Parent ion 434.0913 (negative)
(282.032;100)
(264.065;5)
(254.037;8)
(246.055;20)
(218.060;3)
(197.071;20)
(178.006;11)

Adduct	[M-H]-
Candidate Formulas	C23H18ClN3O4 (0.0 ppm), C13H16ClF2N9O4 (+0.9 ppm), C24H19ClFN3S (+3.1 ppm), C12H16F6N7O2P (-4.9 ppm); 129 CHNOPSFCl formulas within 5 ppm
Formula	C23H18ClN3O4
Precursor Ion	C23H17ClN3O4-
Name	Mcl1-IN-1
Smiles	O=C(O)COc1ccccc1C(Nc1ccccn1)c1cc(Cl)c2cccnc2c1O
Instrument	Orbitrap ID-X
Collision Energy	60% (normalized)
